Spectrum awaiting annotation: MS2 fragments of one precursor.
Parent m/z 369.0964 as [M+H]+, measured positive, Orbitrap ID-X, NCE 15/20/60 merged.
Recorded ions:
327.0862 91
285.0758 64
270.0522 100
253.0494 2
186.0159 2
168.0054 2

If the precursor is [M+H]+, then M = 369.0964 - 1.0073 = 368.0891 Da.
Filtering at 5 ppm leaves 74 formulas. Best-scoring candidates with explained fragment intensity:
C20H16O7 -1.3 ppm, 100%
C14H17N4O6P +1.5 ppm, 100%
C12H19F2N4O3PS +2.1 ppm, 100%
Result: C20H16O7 (-1.3 ppm, RDBE 13). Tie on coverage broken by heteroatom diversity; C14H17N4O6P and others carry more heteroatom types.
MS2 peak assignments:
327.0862 C18H15O6+, loss of ketene (C2H2O)
285.0758 C16H13O5+, loss of C4H4O2
Everything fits 5,7-Diacetoxy-8-methoxyflavone, C20H16O7, SMILES COc1c(OC(C)=O)cc(OC(C)=O)c2c(=O)cc(-c3ccccc3)oc12.
